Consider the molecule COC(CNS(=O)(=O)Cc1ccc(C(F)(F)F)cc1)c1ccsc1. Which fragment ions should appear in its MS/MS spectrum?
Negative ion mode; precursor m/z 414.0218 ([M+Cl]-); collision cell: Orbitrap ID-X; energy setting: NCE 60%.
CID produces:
124.0217 <35>
91.9803 <552>
78.9726 <217>
68.9950 <57>
64.9695 <1000>
63.9617 <207>
